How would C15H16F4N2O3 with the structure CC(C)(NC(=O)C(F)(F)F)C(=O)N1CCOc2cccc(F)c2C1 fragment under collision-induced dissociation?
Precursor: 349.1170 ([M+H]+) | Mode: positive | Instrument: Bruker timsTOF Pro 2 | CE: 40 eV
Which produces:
>30%: 154.048 [C5H7F3NO+]
5-30%: 168.027 [C5H5F3NO2+]; 168.083; 225.085 [C8H12F3N2O2+]
<5%: 112.076 [C6H10NO+]; 114.017 [C2H3F3NO+]; 151.056 [C9H8FO+]
Collision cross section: 169.8
